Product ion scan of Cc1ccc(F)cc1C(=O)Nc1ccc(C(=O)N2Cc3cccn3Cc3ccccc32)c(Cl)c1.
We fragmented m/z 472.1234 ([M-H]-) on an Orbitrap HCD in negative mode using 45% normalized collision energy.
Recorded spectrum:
m/z (Th) | 472.122 | 261.036 | 109.046 | 226.067 | 155.986 | 183.093 | 41.998 | 262.044 | 393.080 | 362.069 | 181.077 | 287.039 | 66.035 | 197.072 | 283.028 | 336.090
relative abundance | 1000 | 419 | 177 | 161 | 138 | 124 | 92 | 87 | 77 | 65 | 65 | 64 | 51 | 47 | 43 | 38
assignment | C27H20ClFN3O2- | - | C7H6F- | C14H9FNO- | - | C12H11N2- | CNO- | C14H10ClFNO- | - | C20H13ClN3O2- | C12H9N2- | C15H9ClFN2O- | C4H4N- | C12H9N2O- | C15H8ClN2O2- | C19H15ClN3O-
